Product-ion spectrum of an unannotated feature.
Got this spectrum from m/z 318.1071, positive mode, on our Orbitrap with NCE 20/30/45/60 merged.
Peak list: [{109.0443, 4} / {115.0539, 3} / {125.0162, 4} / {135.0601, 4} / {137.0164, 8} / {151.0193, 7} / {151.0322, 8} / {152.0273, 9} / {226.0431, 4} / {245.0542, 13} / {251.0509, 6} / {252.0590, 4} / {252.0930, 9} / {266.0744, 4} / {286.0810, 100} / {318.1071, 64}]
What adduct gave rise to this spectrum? [M+H]+
What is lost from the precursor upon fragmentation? CH4O (methanol) to 286.0810
Assigned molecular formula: C16H16FN3OS
Tentative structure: COC(C)(CNc1nc2cnccc2s1)c1ccccc1F
